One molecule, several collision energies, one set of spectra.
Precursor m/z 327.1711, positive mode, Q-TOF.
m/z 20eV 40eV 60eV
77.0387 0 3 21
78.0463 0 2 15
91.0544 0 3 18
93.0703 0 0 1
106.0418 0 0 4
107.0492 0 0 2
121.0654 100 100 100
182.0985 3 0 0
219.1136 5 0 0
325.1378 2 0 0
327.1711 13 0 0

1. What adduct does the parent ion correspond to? [M+H]+
2. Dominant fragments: 121.0654 C8H9O+; 91.0544 C7H7+; 78.0463 C6H6+; 77.0387 C6H5+
3. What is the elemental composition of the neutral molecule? C19H22N2O3
4. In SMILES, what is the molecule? COc1ccc(CN(C)C(=O)NCC2Cc3ccccc3O2)cc1
